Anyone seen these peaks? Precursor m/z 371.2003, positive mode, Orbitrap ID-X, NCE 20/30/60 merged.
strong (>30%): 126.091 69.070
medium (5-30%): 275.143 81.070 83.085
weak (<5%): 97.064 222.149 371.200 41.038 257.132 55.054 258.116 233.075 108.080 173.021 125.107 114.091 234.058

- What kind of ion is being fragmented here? [M+H]+
- what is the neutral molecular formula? C18H30N2O4S
- Total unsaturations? 5
- Compound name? N-cyclobutylmethanesulfonyl-4-cyclopentaneamidocyclohexane-1-carboxamide
- Enter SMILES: C1CCC(C(=O)NC2CCC(C(=O)NS(=O)(=O)CC3CCC3)CC2)C1
